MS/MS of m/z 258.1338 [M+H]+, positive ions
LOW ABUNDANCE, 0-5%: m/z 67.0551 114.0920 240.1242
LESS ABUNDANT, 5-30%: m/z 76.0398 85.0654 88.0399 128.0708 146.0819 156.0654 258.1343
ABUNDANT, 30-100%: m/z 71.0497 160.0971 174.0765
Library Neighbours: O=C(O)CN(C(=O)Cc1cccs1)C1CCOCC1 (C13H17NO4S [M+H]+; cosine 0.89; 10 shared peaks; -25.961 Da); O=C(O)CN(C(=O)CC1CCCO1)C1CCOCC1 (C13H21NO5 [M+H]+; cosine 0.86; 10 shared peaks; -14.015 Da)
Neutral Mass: 257.1263
Candidate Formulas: C8H15F4N5 (+0.6 ppm), C12H19NO5 (+0.8 ppm), C9H20FNO6 (-3.7 ppm), C13H15N5O (-4.4 ppm); 9 CHNOPSFCl formulas within 10 ppm
Formula: C12H19NO5
Groups: carboxylic acid; amide
Smiles: O=C(O)CN(C(=O)C1CCCO1)C1CCOCC1
Instrument: Bruker timsTOF Pro 2
Collision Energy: 20 eV
Ccs: 155.3
